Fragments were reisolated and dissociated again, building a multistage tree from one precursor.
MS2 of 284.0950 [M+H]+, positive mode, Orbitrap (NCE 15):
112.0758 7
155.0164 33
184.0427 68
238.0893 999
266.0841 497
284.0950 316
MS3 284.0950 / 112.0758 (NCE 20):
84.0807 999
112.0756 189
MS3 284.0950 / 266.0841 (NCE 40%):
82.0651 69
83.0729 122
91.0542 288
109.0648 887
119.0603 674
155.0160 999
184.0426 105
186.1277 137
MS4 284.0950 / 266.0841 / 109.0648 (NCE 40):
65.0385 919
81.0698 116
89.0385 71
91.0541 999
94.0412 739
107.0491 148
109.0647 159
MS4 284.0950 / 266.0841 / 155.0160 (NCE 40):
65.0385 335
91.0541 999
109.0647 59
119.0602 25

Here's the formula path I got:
C13H18NO4S+, minus C7H8O3S gives C6H10NO+
C13H18NO4S+, minus H2O gives C13H16NO3S+, minus C6H9NO gives C7H7O2S+
FORMULA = C13H17NO4S
SMILES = C1CC(C(=O)O)CN(S(=O)(=O)c2ccc(C)cc2)C1
